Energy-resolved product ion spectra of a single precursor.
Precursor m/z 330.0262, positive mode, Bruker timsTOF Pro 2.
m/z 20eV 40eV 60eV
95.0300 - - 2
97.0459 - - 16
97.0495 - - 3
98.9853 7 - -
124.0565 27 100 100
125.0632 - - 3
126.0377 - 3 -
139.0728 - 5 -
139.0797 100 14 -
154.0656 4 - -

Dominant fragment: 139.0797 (C8H10FN+) at low energy, 124.0565 (C7H7FN+) at high energy.
1. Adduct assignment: [M+H]+
2. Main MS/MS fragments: 139.0797 C8H10FN+, 124.0565 C7H7FN+, 97.0459 C6H6F+
3. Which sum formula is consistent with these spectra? C13H12FNO4S2
4. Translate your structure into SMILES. CCN(c1cccc(F)c1)S(=O)(=O)c1cc(C(=O)O)cs1
